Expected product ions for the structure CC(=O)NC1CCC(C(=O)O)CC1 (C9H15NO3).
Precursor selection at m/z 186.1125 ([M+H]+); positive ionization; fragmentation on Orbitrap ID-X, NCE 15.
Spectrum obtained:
60.044: 0.31, 81.070: 0.18, 109.065: 0.05,
126.091: 1.00, 127.075: 0.08, 140.107: 0.21,
144.102: 0.02, 168.102: 0.03, 186.112: 0.47
